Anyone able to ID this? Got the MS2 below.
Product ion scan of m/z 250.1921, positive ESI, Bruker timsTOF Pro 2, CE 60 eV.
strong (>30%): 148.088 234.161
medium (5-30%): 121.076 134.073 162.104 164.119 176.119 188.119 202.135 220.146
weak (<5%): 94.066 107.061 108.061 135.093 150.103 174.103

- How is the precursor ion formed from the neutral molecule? [M+H]+
- Calc. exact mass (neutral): 249.1841
- Ion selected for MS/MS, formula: C14H24N3O+
- Note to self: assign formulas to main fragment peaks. 234.161 C13H20N3O+, 220.146 C12H18N3O+, 202.135 C12H16N3+, 188.119 C11H14N3+, 164.119 C9H14N3+, 148.088 C8H10N3+, 134.073 C7H8N3+, 121.076 C7H9N2+
- Which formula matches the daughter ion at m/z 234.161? C13H20N3O+
- For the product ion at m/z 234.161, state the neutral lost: CH4
- Formula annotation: C14H23N3O
- Determine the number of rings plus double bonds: 5
- What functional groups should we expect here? methoxy, aniline nitrogen, piperidine, pyrimidine
- Name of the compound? 4-tert-butyl-6-(4-methoxypiperidin-1-yl)pyrimidine
- Putative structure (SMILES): c1(C(C)(C)C)cc(N2CCC(OC)CC2)ncn1
